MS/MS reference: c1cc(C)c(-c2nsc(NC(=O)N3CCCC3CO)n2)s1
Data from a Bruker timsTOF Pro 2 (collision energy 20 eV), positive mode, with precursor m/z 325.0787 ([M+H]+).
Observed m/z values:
peak_list = [(84.0816, 3, "C5H10N+"), (85.0654, 2, "C5H9O+"), (102.0919, 79, "C5H12NO+"), (128.0712, 7, "C6H10NO2+"), (198.0159, 34, "C7H8N3S2+"), (223.9952, 100, "C8H6N3OS2+"), (325.0793, 34, "C13H17N4O2S2+")]
Collision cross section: 172.8
